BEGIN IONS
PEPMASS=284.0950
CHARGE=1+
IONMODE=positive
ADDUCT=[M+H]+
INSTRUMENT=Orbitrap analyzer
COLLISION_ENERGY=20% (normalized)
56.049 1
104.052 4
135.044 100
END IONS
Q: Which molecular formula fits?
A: C13H17NO4S
Q: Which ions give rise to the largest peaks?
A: 135.044 C8H7O2+, 104.052 C4H10NS+
Q: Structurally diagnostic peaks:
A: 135.044 = methylenedioxybenzyl or methoxybenzoyl
Q: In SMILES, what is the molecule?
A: COc1ccc(C(=O)NC(CCSC)C(=O)O)cc1
